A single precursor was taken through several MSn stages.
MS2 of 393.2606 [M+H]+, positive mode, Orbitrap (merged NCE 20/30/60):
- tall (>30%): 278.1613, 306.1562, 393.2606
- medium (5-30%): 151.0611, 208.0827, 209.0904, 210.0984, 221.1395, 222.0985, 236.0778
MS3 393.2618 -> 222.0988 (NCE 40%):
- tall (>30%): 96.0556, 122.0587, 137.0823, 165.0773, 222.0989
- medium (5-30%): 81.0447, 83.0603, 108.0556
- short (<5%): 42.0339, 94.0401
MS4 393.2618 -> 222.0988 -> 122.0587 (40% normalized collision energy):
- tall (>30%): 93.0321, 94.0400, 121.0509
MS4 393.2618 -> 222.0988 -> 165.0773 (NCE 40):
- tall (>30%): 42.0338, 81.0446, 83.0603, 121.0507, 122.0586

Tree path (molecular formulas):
C19H33N6O3+ -(C10H21NO)-> C9H12N5O2+ -(C2H3NO)-> C7H9N4O+
1. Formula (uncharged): C19H32N6O3
2. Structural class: Purines and purine derivatives
3. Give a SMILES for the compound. CC(C)CCNC(=O)Cn1c(NCCC(C)C)nc2c1c(=O)n(C)c(=O)n2C
